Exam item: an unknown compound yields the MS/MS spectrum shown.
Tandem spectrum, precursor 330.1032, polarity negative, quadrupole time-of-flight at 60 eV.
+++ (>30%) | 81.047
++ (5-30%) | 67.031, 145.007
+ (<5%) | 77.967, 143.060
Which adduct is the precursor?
[M-H]-
Give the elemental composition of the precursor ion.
C15H16N5O2S-
Formula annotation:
C15H17N5O2S
Compute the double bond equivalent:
10
functional_groups:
sulfonamide, benzene ring, pyrazole
Elucidated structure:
CC(NS(=O)(=O)c1cnn(C)c1)c1cccc(-n2cccn2)c1
